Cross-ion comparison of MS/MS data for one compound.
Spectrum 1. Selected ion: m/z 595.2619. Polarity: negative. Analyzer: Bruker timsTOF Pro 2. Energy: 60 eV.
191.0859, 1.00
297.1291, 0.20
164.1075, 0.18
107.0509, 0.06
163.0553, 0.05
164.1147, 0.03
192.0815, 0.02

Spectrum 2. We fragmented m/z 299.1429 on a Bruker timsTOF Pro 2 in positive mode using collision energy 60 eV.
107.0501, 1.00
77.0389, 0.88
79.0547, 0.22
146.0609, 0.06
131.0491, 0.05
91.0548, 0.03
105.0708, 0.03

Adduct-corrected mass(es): 298.1346 from 595.2619 as [2M-H]-; 298.1356 from 299.1429 as [M+H]+.
1. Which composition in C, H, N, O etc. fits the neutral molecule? C14H22N2O3S
2. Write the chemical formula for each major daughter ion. from the [M+H]+ precursor, 146.0609 C9H8NO+, 131.0491 C9H7O+, 107.0501 C7H7O+, 79.0547 C6H7+, 77.0389 C6H5+
3. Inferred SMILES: CCN(C)S(=O)(=O)N(Cc1cccc(O)c1)CC1CC1
